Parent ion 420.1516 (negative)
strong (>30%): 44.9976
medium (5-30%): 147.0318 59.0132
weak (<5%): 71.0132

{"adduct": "[M+HCOO]-", "candidate_formulas": "C16H25NO9 (+1.2 ppm), C18H22FN5OS (+1.3 ppm), C21H21N5S (+4.3 ppm), C18H25N5S2 (-4.6 ppm); 40 CHNOPSFCl formulas within 5 ppm", "formula": "C16H25NO9", "precursor_ion": "C17H26NO11-", "fragments": "71.0132 C3H3O2-; 59.0132 C2H3O2-; 44.9976 CHO2-", "name": "Simmondsin", "smiles": "COC1CC(OC2OC(CO)C(O)C(O)C2O)C(=CC#N)C(O)C1OC", "reported_from": "Simmondsia chinensis", "instrument": "Orbitrap ID-X", "collision_energy": "NCE 60%"}
